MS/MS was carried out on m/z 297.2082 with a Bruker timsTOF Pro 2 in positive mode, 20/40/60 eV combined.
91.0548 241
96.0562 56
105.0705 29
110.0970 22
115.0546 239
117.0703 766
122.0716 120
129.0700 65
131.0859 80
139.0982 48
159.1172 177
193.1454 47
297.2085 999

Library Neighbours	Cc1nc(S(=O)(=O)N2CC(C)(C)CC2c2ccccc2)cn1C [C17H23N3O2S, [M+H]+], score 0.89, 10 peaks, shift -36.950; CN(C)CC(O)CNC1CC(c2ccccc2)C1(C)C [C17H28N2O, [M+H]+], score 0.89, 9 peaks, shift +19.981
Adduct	[M+H]+
Formula	C18H24N4
Precursor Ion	C18H25N4+
Fragments	159.1172 C12H15+, 122.0716 C6H8N3+, 117.0703 C9H9+, 115.0546 C9H7+, 91.0548 C7H7+
Rdbe	9
Smiles	CC1(C)C(NC2CCc3ncnn3C2)CC1c1ccccc1
